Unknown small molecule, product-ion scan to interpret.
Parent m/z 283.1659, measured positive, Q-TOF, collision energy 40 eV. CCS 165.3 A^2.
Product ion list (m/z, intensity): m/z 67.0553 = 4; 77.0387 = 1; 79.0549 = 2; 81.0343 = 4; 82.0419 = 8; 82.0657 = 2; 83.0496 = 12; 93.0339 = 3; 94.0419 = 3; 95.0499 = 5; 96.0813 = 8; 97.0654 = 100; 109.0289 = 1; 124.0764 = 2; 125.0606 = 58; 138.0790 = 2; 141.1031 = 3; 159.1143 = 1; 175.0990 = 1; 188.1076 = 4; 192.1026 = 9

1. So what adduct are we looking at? [M+H]+
2. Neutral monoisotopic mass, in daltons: 282.1580
3. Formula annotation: C14H22N2O4
4. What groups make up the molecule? amide, alcohol, methoxy, tertiary amine, piperidine, furan
5. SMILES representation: COCc1ccc(CN2CCCC(O)(CC(N)=O)C2)o1
